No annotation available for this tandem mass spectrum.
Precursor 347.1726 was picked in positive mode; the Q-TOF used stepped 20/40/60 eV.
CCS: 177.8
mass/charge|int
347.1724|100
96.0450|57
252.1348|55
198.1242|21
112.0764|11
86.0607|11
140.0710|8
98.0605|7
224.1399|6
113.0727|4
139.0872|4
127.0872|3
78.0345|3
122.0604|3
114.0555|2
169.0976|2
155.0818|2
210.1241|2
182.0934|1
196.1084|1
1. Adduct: [M+H]+
2. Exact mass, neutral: 346.1641
3. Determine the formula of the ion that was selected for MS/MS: C17H23N4O4+
4. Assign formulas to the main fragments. 252.1348 C12H18N3O3+; 224.1399 C11H18N3O2+; 198.1242 C9H16N3O2+; 140.0710 C7H10NO2+; 112.0764 C6H10NO+; 98.0605 C5H8NO+; 96.0450 C5H6NO+; 86.0607 C4H8NO+
5. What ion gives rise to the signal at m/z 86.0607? C4H8NO+
6. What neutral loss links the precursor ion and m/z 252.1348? C5H5NO
7. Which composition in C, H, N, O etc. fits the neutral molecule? C17H22N4O4
8. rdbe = 9
9. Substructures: amide, pyridine, morpholine
10. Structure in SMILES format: CC(Oc1cccnc1)C(=O)N1CCOC(c2nnc(C(C)C)o2)C1
